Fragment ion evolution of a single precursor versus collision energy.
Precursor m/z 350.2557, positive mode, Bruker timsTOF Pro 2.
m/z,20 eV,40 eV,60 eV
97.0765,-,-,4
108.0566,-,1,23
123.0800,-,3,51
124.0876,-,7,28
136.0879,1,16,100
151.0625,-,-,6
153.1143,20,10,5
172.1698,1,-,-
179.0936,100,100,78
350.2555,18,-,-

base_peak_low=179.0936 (C8H11N4O+); base_peak_high=136.0879 (C7H10N3+)
Ionized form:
[M+H]+
Assigned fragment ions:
179.0936 C8H11N4O+, 153.1143 C7H13N4+, 136.0879 C7H10N3+, 124.0876 C6H10N3+, 123.0800 C8H11O+, 108.0566 C5H6N3+
What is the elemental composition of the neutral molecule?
C18H31N5O2
Can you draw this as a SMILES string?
CCOC1CC(NC(=O)NCCc2nnc3n2CCC3)C1(CC)CC
Known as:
3-(3-ethoxy-2,2-diethylcyclobutyl)-1-(2-{5H,6H,7H-pyrrolo[2,1-c][1,2,4]triazol-3-yl}ethyl)urea
